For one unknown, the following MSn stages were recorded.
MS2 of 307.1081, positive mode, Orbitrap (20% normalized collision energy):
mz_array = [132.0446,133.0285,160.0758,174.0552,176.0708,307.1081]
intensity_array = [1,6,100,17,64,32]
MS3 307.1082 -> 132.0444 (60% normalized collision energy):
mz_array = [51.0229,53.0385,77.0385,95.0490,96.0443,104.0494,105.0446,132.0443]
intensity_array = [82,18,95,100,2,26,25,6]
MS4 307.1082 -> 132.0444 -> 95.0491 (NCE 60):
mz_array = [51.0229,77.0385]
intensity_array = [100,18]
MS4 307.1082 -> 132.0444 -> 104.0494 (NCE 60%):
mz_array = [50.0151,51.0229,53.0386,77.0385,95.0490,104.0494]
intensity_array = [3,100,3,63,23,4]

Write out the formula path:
C18H15N2O3+ -(C10H9NO2)-> C8H6NO+ -(CO)-> C7H6N+
{"adduct": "[M+H-H2O]+", "formula": "C18H16N2O4", "smiles": "O=C1c2ccccc2C(O)N1CCN1C(=O)c2ccccc2C1O"}
